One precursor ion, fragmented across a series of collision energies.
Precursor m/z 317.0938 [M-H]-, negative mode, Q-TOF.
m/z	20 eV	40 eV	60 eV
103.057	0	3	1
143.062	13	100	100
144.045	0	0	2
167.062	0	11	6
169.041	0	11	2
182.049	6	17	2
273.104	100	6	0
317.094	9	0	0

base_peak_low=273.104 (C18H13N2O-); base_peak_high=143.062 (C9H7N2-)
Fragment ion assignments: 273.104 C18H13N2O-; 182.049 C11H6N2O-; 169.041 C10H5N2O-; 167.062 C11H7N2-; 143.062 C9H7N2-. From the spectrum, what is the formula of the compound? C19H14N2O3. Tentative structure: O=C1OC(C(=O)Nc2cccc3ncccc23)Cc2ccccc21.
